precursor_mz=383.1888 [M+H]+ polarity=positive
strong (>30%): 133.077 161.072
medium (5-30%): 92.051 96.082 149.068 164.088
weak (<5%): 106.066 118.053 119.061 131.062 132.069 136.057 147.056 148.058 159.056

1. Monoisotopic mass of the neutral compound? 382.1805
2. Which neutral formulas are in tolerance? C21H23FN4O2 (+2.7 ppm), C12H26F4N4O5 (-6.3 ppm), C11H27ClN10OS (+9.6 ppm); 75 CHNOPSFCl formulas within 10 ppm
3. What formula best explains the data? C21H23FN4O2
4. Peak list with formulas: 164.088 C10H11FN+, 132.069 C8H8N2+, 96.082 C6H10N+
5. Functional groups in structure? amide, lactam, tertiary amine, aniline nitrogen, benzene ring, piperidine, aryl fluoride
6. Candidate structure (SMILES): O=C1CN(C(=O)CN2CCC(Nc3ccc(F)cc3)CC2)c2ccccc2N1
7. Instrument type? Bruker timsTOF Pro 2
8. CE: 60 eV
9. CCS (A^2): 197.2
